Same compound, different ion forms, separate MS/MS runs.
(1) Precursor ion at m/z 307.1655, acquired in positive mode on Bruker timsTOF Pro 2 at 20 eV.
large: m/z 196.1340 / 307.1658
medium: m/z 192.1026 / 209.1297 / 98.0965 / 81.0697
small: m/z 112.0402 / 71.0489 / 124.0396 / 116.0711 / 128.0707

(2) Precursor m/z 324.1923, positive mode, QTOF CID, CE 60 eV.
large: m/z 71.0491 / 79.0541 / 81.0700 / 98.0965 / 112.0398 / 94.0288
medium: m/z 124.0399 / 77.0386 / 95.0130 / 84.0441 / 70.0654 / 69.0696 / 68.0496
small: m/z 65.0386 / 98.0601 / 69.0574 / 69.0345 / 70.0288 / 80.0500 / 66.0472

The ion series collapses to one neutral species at 323.1848 from 307.1655 as [M+H-NH3]+, 323.1850 from 324.1923 as [M+H]+.
Which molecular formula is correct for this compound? C16H25N3O4
For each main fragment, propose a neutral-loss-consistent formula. from the [M+H]+ precursor, 112.0398 C5H6NO2+; 98.0965 C6H12N+; 81.0700 C6H9+; 79.0541 C6H7+; 71.0491 C4H7O+
Propose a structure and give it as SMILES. NC(=O)C1CC1C(=O)NCCC1(CNC(=O)C2CCCO2)CC1
Compound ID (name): rac-(1R,2S)-N1-[2-(1-{[(oxolan-2-yl)formamido]methyl}cyclopropyl)ethyl]cyclopropane-1,2-dicarboxamide
